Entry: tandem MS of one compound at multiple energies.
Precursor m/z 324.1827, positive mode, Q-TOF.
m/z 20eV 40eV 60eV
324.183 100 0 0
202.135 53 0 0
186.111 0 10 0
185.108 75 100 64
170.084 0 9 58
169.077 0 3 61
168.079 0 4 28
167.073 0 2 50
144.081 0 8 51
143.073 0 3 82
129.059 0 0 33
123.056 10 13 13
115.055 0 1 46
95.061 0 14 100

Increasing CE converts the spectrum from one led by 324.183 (C18H22N5O+) to one led by 95.061 (C5H7N2+).
1. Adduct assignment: [M+H]+
2. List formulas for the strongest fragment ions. 202.135 C12H16N3+; 185.108 C12H13N2+; 170.084 C11H10N2+; 169.077 C11H9N2+; 167.073 C12H9N+; 129.059 C9H7N+; 123.056 C6H7N2O+; 95.061 C5H7N2+
3. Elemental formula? C18H21N5O
4. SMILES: Cc1cc(C)n(-c2ccccc2CNC(=O)Cc2cc(C)[nH]n2)n1
